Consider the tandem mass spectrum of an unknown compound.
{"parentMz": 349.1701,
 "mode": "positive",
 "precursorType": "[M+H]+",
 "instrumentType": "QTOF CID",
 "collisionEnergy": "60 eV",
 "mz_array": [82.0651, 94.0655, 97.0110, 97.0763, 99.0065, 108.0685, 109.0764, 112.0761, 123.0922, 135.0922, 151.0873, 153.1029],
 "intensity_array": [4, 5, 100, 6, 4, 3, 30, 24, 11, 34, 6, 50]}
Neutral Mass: 348.1620
Precursor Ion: C17H25N4O2S+
Fragments: 153.1029 C8H13N2O+; 151.0873 C8H11N2O+; 135.0922 C8H11N2+; 123.0922 C7H11N2+; 112.0761 C6H10NO+; 109.0764 C6H9N2+; 97.0763 C5H9N2+; 97.0110 C5H5S+
Formula: C17H24N4O2S
Rdbe: 8
Groups: amide; tertiary amine; morpholine; thiophene; pyrazole
Smiles: Cc1cc(C)n(CC2CN(CC(=O)NCc3cccs3)CCO2)n1
